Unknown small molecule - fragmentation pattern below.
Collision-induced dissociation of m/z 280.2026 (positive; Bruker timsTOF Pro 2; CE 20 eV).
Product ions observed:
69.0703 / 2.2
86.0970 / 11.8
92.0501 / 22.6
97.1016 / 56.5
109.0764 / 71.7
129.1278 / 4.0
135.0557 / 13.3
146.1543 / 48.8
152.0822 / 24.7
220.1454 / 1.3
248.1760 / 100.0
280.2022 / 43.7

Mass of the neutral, [M+H]+ basis: 280.2026 - 1.0073 = 279.1953 Da
Within 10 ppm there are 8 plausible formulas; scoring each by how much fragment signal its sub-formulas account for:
C12H26FN3O3 -1.8 ppm, 35%
C15H25N3O2 +2.3 ppm, 100%
C8H22FN9O +7.8 ppm, 63%
Final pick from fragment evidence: C15H25N3O2, at +2.3 ppm, RDBE 5.
Sub-formulas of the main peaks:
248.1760 C14H22N3O+, loss of methanol (CH4O)
152.0822 C7H10N3O+, loss of C8H16O
146.1543 C8H20NO+, loss of C7H6N2O
135.0557 C7H7N2O+, loss of C8H19NO
109.0764 C6H9N2+, loss of C9H17NO2
97.1016 C7H13+, loss of C8H13N3O2
92.0501 C6H6N+, loss of C9H20N2O2
Bond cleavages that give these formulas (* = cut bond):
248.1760 *CCC(NC(=O)NCc1cccnc1)C(C)(C)C
152.0822 *NC(=O)NCc1cccnc1
146.1543 *NC(CCOC)C(C)(C)C
135.0557 *C(=O)NCc1cccnc1
The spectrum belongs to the C15H25N3O2 compound COCCC(NC(=O)NCc1cccnc1)C(C)(C)C.
